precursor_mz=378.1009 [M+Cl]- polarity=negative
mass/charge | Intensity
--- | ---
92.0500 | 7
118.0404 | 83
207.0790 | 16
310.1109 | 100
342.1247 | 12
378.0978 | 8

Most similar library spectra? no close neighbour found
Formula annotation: C21H17N3O2
Q: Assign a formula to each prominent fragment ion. 92.0500 C6H6N-
Inferred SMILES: c1cccc2[nH]c(-c3cccc(NCc4ccc5c(c4)OCO5)c3)nc12
Instrument: Orbitrap ID-X
CE: NCE 15/20/60 merged
